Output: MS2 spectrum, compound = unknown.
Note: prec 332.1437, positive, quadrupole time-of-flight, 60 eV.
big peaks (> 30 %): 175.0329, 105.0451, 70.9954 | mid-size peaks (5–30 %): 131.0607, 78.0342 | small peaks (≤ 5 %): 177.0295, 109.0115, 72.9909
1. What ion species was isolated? [M+H]+
2. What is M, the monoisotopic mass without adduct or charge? 331.1354
3. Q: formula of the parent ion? C17H22N3O2S+
4. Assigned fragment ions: 175.0329 C9H7N2S+; 78.0342 C5H4N+
5. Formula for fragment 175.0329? C9H7N2S+
6. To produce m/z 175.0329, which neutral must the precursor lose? C8H15NO2
7. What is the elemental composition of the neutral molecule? C17H21N3O2S
8. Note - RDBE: 9
9. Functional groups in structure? ester; methoxy; tertiary amine; pyridine; thiazole
10. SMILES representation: COC(=O)CN(Cc1csc(-c2ccccn2)n1)C1CCCC1
